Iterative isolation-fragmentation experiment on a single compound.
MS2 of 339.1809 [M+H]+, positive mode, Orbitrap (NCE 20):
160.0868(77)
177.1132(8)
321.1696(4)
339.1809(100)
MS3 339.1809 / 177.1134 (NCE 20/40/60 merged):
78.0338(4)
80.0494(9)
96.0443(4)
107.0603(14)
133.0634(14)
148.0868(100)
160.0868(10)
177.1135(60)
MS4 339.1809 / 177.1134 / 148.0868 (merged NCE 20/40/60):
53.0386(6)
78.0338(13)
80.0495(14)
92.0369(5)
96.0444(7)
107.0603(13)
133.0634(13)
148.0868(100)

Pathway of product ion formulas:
C19H23N4O2+, minus C10H10O2 gives C9H13N4+, minus CH3N gives C8H10N3+
Question: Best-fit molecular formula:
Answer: C19H22N4O2
Question: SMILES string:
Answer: CCOc1ccc(CC(=O)NCCc2nc3cccnc3n2C)cc1
Question: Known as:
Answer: 2-(4-ETHOXYPHENYL)-N-(2-{3-METHYL-3H-IMIDAZO[4,5-B]PYRIDIN-2-YL}ETHYL)ACETAMIDE
